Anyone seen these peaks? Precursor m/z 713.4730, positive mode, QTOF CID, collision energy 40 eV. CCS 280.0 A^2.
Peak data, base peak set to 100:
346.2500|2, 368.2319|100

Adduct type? [2M+Na]+. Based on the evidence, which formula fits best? C20H31N3O2. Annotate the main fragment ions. 368.2319 C20H31N3NaO2+.
